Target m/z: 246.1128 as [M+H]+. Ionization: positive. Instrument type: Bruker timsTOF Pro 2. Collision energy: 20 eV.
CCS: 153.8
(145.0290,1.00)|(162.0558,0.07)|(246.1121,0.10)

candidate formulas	C14H15NO3 (+1.3 ppm), C12H17F2NS (+2.2 ppm), C11H16FNO4 (-3.3 ppm), C8H16N5O2P (+5.6 ppm), C9H15F4NO2 (+6.7 ppm); 12 CHNOPSFCl formulas within 10 ppm
formula	C14H15NO3
precursor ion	C14H16NO3+
groups	amide, benzene ring, furan
smiles	o1cc(C(=O)NC2CCOCC2)c2ccccc12
